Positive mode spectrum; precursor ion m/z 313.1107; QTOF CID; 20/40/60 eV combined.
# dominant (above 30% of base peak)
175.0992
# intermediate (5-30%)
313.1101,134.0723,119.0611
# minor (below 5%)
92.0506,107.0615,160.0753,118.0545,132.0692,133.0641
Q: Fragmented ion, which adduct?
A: [M+H]+
Q: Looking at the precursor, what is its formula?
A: C16H14FN4O2+
Q: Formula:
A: C16H13FN4O2
Q: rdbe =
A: 12
Q: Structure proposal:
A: Cn1cnc(-c2ccc(NC(=O)c3ccc(F)cc3O)cc2)n1
Q: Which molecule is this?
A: 4-fluoro-2-hydroxy-N-[4-(1-methyl-1H-1,2,4-triazol-3-yl)phenyl]benzamide
